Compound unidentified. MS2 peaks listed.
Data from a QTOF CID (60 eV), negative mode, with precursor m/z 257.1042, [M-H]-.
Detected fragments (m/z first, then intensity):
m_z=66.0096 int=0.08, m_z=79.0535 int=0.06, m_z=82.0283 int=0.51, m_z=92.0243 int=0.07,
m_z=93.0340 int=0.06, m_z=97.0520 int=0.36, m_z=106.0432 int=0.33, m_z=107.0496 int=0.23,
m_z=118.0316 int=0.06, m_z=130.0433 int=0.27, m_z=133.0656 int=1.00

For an [M-H]- ion, the uncharged species has mass 257.1042 + 1.0073 = 258.1115 Da.
19 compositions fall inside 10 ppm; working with C13H14N4O2 (-0.8 ppm; RDBE 9).
Peak-by-peak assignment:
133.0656 C9H9O-, loss of C4H4N4O
118.0316 C7H4NO-, loss of C6H9N3O
107.0496 C7H7O-, loss of C6H6N4O
97.0520 C3H5N4-, loss of C10H8O2
93.0340 C6H5O-, loss of C7H8N4O
82.0283 C4H4NO-, loss of C9H9N3O
79.0535 C6H7-, loss of C7H6N4O2
66.0096 C2N3-, loss of C11H13NO2
In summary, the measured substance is Cn1ncnc1NC(=O)C1CCOc2ccccc21, of composition C13H14N4O2.
